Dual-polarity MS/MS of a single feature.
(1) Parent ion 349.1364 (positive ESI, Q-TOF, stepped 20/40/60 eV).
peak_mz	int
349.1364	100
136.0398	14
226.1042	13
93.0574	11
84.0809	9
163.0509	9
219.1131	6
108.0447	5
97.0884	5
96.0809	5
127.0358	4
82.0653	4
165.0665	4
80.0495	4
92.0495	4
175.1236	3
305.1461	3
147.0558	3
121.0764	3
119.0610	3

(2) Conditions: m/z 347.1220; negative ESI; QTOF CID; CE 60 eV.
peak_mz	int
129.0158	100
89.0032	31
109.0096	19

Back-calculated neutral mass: 348.1291 from 349.1364 as [M+H]+, 348.1293 from 347.1220 as [M-H]-.
Q: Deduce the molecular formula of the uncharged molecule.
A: C18H18F2N2O3
Q: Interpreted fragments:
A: from the [M+H]+ precursor, 226.1042 C12H14F2NO+, 219.1131 C12H15N2O2+, 136.0398 C7H6NO2+, 93.0574 C6H7N+, 84.0809 C5H10N+
Q: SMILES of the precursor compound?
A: O=C(O)c1cccnc1CN1CCC(Oc2ccc(F)cc2F)CC1
